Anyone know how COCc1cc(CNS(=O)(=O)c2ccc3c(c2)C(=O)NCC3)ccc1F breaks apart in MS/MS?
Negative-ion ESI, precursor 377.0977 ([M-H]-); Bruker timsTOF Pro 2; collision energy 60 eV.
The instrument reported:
- dominant (>30%): 107.0301 [C7H4F-]	139.0567 [C8H8FO-]	146.0614 [C9H8NO-]	162.0550
- intermediate (5-30%): 64.9693 [HO2S-]	107.0400	138.0145 [C7H6OS-]	144.0453 [C9H6NO-]	163.9988	175.0110	193.0208	210.0242
Collision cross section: 186.6
